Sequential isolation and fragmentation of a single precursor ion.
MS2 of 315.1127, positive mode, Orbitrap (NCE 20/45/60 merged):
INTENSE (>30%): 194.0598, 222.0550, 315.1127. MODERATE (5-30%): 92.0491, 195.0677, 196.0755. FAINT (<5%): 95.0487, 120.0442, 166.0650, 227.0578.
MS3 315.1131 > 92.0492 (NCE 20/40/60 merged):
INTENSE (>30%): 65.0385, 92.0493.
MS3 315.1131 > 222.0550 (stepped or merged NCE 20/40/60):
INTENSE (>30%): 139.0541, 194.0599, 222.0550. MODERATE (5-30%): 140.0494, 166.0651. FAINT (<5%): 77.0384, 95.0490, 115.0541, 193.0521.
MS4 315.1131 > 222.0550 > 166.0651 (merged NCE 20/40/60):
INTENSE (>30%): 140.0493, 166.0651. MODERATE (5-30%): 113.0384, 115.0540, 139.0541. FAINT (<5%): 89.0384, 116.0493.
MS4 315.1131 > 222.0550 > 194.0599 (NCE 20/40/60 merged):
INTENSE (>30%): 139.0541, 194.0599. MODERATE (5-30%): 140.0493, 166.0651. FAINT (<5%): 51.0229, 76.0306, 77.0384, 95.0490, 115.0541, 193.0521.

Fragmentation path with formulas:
C20H15N2O2+ -(C14H9NO2)-> C6H6N+
C20H15N2O2+ -(C6H7N)-> C14H8NO2+ -(C2O2)-> C12H8N+
C20H15N2O2+ -(C6H7N)-> C14H8NO2+ -(CO)-> C13H8NO+
Adduct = [M+H]+
Formula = C20H14N2O2
Smiles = c1cccc2nc(-c3ccc(C(=O)Nc4ccccc4)cc3)oc12
